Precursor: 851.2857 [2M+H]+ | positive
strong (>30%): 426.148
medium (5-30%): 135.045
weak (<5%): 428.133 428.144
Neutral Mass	425.1409
Formula	C22H23N3O4S
Instrument	Bruker timsTOF Pro 2
Collision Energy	20 eV
Ccs	280.3
